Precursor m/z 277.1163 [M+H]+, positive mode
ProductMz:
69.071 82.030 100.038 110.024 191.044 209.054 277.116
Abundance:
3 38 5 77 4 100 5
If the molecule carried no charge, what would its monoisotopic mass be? 276.1086. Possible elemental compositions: C14H19ClF2O (-0.8 ppm), C12H15F3N2O2 (+1.7 ppm), C9H16F4N2O3 (-2.5 ppm), C14H22ClFS (-8.9 ppm), C18H13FN2 (+9.9 ppm); 22 CHNOPSFCl formulas within 10 ppm. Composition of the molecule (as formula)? C12H15F3N2O2. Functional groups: amide; trifluoromethyl. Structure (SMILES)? CC(C1CC1)N(CC(F)(F)F)C(=O)Cc1ccon1. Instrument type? Bruker timsTOF Pro 2. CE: stepped 20/40/60 eV. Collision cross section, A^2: 157.8.
